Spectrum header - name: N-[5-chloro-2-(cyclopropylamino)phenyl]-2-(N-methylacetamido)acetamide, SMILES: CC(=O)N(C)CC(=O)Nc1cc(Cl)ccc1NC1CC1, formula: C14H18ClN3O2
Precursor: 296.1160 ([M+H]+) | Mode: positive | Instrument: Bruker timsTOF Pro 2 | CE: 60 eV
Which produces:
86.0598(26)|98.9996(18)|111.0003(35)|114.0111(26)|130.0660(25)|135.9952(53)|141.0217(42)|142.0300(47)|153.0224(76)|155.0610(87)|164.0284(21)|165.0224(100)|166.0295(52)|168.0687(42)|169.0764(51)|177.0228(37)|190.0294(96)|193.0545(21)|203.0377(49)|205.0541(29)
Ion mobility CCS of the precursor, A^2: 165.6
